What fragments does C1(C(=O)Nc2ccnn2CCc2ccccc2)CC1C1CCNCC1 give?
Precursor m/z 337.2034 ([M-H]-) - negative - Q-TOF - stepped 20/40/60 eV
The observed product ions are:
strong (>30%): 233.1411 [C12H17N4O-]
medium (5-30%): 82.0418 [C3H4N3-] 108.0210 [C4H2N3O-] 337.2042 [C20H25N4O-]
